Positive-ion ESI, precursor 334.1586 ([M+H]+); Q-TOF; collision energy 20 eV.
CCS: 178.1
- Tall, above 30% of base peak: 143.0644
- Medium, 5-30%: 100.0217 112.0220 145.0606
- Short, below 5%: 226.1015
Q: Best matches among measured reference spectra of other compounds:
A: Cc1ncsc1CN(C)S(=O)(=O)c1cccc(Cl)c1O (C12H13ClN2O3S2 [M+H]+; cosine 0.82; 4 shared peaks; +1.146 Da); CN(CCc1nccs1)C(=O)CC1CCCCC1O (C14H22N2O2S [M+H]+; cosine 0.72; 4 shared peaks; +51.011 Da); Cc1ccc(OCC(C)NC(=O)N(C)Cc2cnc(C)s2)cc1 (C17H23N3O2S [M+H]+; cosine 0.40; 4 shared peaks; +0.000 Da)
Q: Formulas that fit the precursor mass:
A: C17H23N3O2S (+0.7 ppm), C14H22ClF2N5 (-5.6 ppm), C9H19F4N7O2 (-6.9 ppm); 46 CHNOPSFCl formulas within 10 ppm
Q: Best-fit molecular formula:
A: C17H23N3O2S
Q: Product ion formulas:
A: 143.0644 C6H11N2S+; 112.0220 C5H6NS+; 100.0217 C4H6NS+
Q: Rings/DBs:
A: 8
Q: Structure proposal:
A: C(c1nc(C)cs1)N(C)C(=O)NCC(C)Oc1ccccc1C
